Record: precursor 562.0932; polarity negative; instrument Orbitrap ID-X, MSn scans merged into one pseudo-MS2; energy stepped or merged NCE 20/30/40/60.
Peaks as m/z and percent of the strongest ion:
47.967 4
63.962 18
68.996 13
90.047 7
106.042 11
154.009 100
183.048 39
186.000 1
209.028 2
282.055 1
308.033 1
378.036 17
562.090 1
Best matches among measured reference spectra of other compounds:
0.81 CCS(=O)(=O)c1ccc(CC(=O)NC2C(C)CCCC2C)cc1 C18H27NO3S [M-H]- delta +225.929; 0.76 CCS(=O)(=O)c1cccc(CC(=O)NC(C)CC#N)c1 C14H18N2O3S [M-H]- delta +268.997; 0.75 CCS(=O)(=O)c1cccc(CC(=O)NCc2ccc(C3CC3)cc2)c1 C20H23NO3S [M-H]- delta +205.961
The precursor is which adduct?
[M-H]-
Candidate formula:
C25H20F7NO4S
Superclass/class:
Benzene and substituted derivatives / Biphenyls and derivatives
Resolved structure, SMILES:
CCS(=O)(=O)c1ccc(CC(=O)Nc2ccc(-c3ccc(C(O)(C(F)(F)F)C(F)(F)F)cc3F)cc2)cc1
